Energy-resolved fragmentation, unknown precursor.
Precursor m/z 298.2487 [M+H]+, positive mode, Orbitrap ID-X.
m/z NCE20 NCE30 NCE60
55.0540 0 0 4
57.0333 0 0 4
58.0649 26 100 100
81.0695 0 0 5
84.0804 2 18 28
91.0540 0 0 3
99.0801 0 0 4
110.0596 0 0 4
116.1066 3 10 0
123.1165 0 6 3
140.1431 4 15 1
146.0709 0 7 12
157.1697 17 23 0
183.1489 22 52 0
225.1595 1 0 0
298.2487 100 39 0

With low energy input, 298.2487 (C16H32N3O2+) is the prominent product ion; with high energy input, 58.0649 (C3H8N+) is.
Fragments	183.1489 C10H19N2O+, 157.1697 C9H21N2+, 140.1431 C9H18N+, 84.0804 C5H10N+, 58.0649 C3H8N+
Formula	C16H31N3O2
Smiles	CC1(C)CC(NC(=O)NC2(C)CCCOC2)CC(C)(C)N1
